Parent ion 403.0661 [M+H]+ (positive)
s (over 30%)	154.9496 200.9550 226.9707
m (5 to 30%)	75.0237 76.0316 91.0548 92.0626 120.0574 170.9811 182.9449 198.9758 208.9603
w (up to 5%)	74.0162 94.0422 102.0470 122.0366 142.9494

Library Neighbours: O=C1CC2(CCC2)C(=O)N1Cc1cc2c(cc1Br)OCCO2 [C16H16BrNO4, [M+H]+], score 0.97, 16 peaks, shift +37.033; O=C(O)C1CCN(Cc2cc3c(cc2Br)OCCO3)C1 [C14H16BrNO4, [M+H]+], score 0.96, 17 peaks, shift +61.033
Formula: C19H19BrN2O3
Fragments: 226.9707 C9H8BrO2+; 200.9550 C7H6BrO2+; 198.9758 C8H8BrO+; 154.9496 C6H4Br+; 92.0626 C7H8+
Groups: lactam; aniline nitrogen; benzene ring; aryl bromide
Smiles: CN1C(=O)CCN(Cc2cc3c(cc2Br)OCCO3)c2ccccc21
Instrument: Bruker timsTOF Pro 2
Collision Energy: 60 eV
Ccs: 180.1
